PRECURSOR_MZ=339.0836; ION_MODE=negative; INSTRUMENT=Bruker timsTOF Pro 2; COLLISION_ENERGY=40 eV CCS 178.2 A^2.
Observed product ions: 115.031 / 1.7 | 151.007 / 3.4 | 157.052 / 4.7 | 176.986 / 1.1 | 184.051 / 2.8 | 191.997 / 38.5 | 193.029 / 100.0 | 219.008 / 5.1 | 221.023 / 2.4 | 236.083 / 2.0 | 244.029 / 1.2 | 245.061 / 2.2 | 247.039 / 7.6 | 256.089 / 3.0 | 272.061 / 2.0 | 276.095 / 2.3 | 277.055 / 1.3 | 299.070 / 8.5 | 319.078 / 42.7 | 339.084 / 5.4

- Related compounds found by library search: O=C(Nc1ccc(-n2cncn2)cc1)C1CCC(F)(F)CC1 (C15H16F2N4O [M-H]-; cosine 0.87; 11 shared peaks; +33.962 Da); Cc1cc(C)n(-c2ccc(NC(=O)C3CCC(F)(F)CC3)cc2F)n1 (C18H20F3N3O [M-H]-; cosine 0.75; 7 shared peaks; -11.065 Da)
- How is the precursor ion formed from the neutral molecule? [M-H]-
- Monoisotopic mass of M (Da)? 340.0902
- Formula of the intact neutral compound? C15H15ClF2N4O
- What's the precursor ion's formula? C15H14ClF2N4O-
- Top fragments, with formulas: 319.078 C15H13ClFN4O-; 299.070 C15H12ClN4O-; 247.039 C11H8ClN4O-; 219.008 C9H4ClN4O-; 193.029 C8H6ClN4-; 157.052 C8H5N4-
- Elucidated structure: O=C(Nc1ccc(-n2cncn2)c(Cl)c1)C1CCC(F)(F)CC1
